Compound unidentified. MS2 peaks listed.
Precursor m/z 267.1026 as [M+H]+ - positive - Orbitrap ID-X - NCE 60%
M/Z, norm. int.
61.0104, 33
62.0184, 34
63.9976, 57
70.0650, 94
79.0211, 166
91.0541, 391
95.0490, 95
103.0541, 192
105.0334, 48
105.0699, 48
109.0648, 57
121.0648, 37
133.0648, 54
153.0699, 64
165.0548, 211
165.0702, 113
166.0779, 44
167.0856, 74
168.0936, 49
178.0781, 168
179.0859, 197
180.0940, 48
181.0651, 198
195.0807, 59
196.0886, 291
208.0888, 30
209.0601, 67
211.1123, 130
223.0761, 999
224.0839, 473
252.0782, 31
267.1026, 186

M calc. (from [M+H]+): 267.1026 - 1.0073 = 266.0953 Da
5 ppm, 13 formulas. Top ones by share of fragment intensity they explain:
C10H14N6OS +1.3 ppm, 68%
C8H16FN4O3P +3.5 ppm, 87%
C17H14O3 +3.9 ppm, 92%
Formula C17H14O3 matches the most product ion signal (+3.9 ppm, 11 rings plus double bonds).
Annotated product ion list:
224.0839 C15H12O2+, loss of C2H3O
223.0761 C15H11O2+, loss of C2H4O
209.0601 C14H9O2+, loss of C3H6O
195.0807 C14H11O+, loss of C3H4O2
179.0859 C14H11+, loss of C3H4O3
178.0781 C14H10+, loss of C3H5O3
133.0648 C9H9O+, loss of C8H6O2
Any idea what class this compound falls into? Phenylpropanoids and polyketides > Isoflavonoids > O-methylated isoflavonoids
Verdict: 5-Methyl-7-methoxyisoflavone, formula C17H14O3, SMILES COc1cc(C)c2c(=O)c(-c3ccccc3)coc2c1.
